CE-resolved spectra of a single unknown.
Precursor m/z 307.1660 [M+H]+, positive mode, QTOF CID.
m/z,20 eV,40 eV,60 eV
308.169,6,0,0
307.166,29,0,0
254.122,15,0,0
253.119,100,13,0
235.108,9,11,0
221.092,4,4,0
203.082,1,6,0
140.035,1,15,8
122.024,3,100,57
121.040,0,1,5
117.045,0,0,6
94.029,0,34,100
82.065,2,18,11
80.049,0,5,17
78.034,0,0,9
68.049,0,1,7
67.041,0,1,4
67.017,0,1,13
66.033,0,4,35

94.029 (C5H4NO+) becomes the base peak at high energy, while 253.119 (C12H17N2O4+) holds that role at low energy.
FORMULA: C16H22N2O4
SMILES: COC1CC(CO)N(C(=O)c2ccnc(OC3CCC3)c2)C1
